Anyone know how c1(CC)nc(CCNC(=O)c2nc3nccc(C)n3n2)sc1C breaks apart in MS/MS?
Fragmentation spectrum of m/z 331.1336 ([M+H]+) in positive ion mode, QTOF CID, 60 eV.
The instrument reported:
# abundant, over 30%
154.069 [C8H12NS+], 139.046 [C7H9NS+]
# less abundant, 5 to 30%
161.047 [C7H5N4O+], 138.038 [C7H8NS+], 141.062 [C7H11NS+], 101.043
# low abundance, up to 5%
97.011 [C5H5S+], 93.046, 85.012, 126.038 [C6H8NS+]
CCS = 180.1
